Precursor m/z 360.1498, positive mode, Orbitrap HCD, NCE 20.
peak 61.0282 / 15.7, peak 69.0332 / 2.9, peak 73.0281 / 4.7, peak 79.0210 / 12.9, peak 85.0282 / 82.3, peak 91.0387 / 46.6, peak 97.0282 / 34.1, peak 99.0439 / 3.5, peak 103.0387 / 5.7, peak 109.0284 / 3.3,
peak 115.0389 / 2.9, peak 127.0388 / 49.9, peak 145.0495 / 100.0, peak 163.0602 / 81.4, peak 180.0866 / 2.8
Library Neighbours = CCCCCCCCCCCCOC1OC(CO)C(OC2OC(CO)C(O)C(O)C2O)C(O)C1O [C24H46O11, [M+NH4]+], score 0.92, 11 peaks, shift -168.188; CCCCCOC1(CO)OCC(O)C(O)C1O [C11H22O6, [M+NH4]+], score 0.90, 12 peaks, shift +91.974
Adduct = [M+NH4]+
Formula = C12H22O11
Precursor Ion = C12H26NO11+
Rdbe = 2
Class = Fatty Acyls / Fatty acyl glycosides
Smiles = O=CC(O)C(O)C(O)C(O)COC1OC(CO)C(O)C(O)C1O
Name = Melibiose, pure
